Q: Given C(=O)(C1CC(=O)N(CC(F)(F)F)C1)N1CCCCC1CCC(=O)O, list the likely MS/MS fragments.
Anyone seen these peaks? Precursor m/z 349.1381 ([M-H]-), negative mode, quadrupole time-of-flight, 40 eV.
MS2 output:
tall, over 30%: 156.103 [C8H14NO2-],194.119 [C11H16NO2-]
medium, 5 to 30%: 138.092 [C8H12NO-],166.050 [C8H8NO3-],166.125,180.026,180.142
short, up to 5%: 110.097 [C7H12N-]
Collision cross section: 185.2
